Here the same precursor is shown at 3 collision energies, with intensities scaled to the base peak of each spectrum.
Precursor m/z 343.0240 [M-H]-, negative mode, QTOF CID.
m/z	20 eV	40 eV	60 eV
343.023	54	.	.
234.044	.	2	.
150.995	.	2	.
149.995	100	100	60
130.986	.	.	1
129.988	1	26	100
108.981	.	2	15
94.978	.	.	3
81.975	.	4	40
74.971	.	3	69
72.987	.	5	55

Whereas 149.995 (C3H2F2N3S-) is the most intense fragment under gentle conditions, 129.988 (C3HFN3S-) prevails under harsh ones.
fragments	149.995 C3H2F2N3S-, 129.988 C3HFN3S-
formula	C13H11ClF2N4OS
smiles	O=C(Nc1nnc(C(F)F)s1)NC1CCc2cc(Cl)ccc21
